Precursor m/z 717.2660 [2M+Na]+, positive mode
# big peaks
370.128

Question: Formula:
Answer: C19H17N5O2
Question: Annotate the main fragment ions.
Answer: 370.128 C19H17N5NaO2+
Question: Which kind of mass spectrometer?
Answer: Bruker timsTOF Pro 2
Question: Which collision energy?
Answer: 40 eV
Question: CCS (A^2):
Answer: 260.4
